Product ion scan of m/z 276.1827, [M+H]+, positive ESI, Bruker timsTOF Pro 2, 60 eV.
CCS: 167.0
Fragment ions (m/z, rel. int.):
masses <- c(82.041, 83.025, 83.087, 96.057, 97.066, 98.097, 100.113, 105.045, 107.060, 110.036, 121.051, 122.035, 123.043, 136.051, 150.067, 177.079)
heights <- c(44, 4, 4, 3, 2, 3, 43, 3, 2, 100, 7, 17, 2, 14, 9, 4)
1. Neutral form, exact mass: 275.1746
2. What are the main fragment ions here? 136.051 C6H6N3O+, 122.035 C5H4N3O+, 110.036 C4H4N3O+, 100.113 C6H14N+, 82.041 C3H4N3+
3. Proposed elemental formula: C14H21N5O
4. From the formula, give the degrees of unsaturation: 7
5. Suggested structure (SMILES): CC1(C)CCN(C(=O)Nc2ccn(CCCC#N)n2)C1
